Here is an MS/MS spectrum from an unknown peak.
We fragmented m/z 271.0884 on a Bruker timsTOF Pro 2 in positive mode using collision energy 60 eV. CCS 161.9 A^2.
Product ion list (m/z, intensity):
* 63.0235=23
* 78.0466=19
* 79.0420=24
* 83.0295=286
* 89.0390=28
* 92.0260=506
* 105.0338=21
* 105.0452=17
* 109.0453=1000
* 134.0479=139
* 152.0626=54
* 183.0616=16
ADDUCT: [M+H]+
FORMULA: C15H11FN2O2
SMILES: Fc1ccc(COc2cccc(-c3nnco3)c2)cc1
